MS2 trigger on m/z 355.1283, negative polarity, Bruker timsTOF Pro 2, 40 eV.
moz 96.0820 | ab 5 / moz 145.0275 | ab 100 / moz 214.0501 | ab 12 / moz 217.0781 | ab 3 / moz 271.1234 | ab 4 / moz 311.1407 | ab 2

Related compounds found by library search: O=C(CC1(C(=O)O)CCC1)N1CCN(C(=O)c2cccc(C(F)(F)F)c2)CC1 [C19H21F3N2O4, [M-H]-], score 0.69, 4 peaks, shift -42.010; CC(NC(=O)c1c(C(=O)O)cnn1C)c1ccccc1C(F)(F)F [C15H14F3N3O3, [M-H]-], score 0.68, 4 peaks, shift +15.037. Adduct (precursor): [M-H]-. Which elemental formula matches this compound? C17H19F3N2O3. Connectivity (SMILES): O=C(O)C(C1CC1)N1CCN(C(=O)c2cccc(C(F)(F)F)c2)CC1. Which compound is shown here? 2-cyclopropyl-2-{4-[3-(trifluoromethyl)benzoyl]piperazin-1-yl}acetic acid.
